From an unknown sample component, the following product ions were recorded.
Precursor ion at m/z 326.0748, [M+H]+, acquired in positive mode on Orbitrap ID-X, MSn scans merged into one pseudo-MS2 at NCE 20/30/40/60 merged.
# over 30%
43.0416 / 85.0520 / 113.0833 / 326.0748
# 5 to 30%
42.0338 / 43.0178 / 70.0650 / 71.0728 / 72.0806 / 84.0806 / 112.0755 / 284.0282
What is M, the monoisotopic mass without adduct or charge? 325.0677. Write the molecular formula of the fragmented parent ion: C15H21BrNO2+. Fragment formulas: 284.0282 C12H15BrNO2+; 113.0833 C6H11NO+; 85.0520 C4H7NO+; 72.0806 C4H10N+; 70.0650 C4H8N+; 43.0416 C2H5N+; 43.0178 C2H3O+; 42.0338 C2H4N+. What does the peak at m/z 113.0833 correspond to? C6H11NO+. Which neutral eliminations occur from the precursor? C3H6 (propene) to 284.0282. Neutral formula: C15H20BrNO2. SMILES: CC(C)c1ccc(OCC(=O)N2CCCC2)c(Br)c1. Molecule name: 2-[2-bromo-4-(propan-2-yl)phenoxy]-1-(pyrrolidin-1-yl)ethanone.
